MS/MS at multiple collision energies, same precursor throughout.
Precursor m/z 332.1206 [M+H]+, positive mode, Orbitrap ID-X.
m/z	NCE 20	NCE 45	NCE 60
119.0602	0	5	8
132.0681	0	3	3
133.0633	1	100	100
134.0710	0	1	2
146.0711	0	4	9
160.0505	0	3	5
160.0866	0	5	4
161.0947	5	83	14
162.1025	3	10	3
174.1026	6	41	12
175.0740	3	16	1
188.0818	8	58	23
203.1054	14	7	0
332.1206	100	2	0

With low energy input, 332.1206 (C17H16F2N3O2+) is the prominent product ion; with high energy input, 133.0633 (C7H7N3+) is.
Q: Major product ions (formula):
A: 188.0818 C10H10N3O+, 175.0740 C9H9N3O+, 174.1026 C10H12N3+, 162.1025 C9H12N3+, 161.0947 C9H11N3+, 133.0633 C7H7N3+
Q: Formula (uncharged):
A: C17H15F2N3O2
Q: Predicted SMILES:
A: n1(CC)c(NC(=O)COc2ccc(F)cc2F)nc2ccccc21
